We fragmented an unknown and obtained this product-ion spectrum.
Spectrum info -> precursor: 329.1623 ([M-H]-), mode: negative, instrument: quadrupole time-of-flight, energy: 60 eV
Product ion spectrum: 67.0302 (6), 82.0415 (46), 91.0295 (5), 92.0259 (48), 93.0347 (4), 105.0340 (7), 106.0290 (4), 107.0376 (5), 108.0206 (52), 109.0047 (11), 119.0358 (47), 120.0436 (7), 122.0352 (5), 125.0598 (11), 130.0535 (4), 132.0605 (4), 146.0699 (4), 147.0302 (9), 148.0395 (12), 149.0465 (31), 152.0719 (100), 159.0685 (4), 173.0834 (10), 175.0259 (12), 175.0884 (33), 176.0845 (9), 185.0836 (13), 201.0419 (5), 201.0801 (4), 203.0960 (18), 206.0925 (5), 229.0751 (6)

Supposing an [M-H]- ion, M works out to 329.1623 + 1.0073 = 330.1696 Da.
Candidates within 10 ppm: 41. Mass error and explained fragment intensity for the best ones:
C17H22N4O3 +1.2 ppm, 99%
C11H23N8O2P +4.3 ppm, 96%
C10H19FN10O2 +5.8 ppm, 97%
C13H18N10O +9.3 ppm, 97%
C17H22N4O3 explains m/z 109.0047 as C4HN2O2-, a fragment for which C13H18N10O has no subformula.
Since C17H22N4O3 explains more fragment intensity than any rival, it was chosen (+1.2 ppm, RDBE 9).
Explained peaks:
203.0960 C10H11N4O-, loss of C7H10O2
185.0836 C10H9N4-, loss of C7H12O3
152.0719 C8H10NO2-, loss of C9H11N3O
149.0465 C6H5N4O-, loss of C11H16O2
108.0206 C4H2N3O-, loss of C13H19NO2
92.0259 C4H2N3-, loss of C13H19NO3
82.0415 C3H4N3-, loss of C14H17NO3
The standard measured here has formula C17H22N4O3 and structure C1CC(c2nc(C(=O)Nc3ccnn3C(C)C3CC3)co2)CCO1.
